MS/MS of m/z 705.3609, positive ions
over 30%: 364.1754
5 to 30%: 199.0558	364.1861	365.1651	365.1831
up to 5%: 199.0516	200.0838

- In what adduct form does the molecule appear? [2M+Na]+
- Exact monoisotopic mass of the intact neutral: 341.1852
- Based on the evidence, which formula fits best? C18H23N5O2
- What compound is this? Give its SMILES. Cc1cc(C)n(-c2ccc(C(=O)NC3(C(N)=O)CCCCC3)cn2)n1
- MS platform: Bruker timsTOF Pro 2
- Collision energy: 60 eV
- Collision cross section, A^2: 262.0
